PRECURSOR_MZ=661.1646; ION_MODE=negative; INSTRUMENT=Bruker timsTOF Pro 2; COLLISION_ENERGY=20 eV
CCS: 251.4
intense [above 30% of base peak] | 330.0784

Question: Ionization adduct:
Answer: [2M-H]-
Question: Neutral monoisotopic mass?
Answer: 331.0856
Question: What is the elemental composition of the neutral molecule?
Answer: C17H14FNO5
Question: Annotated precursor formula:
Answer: C34H27F2N2O10-
Question: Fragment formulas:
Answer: 330.0784 C17H13FNO5-
Question: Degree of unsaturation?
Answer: 11
